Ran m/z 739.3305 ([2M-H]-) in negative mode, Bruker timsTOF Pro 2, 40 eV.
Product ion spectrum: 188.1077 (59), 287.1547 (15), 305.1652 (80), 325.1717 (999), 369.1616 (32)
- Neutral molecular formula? C21H23FN2O3
- What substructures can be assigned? carboxylic acid, amide, tertiary amine, benzene ring, piperidine, aryl fluoride
- Structure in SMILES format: O=C(NC(C(=O)O)c1ccccc1)C1CCCN(Cc2cccc(F)c2)C1
- Best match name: (2S)-2-({1-[(3-fluorophenyl)methyl]piperidin-3-yl}formamido)-2-phenylacetic acid
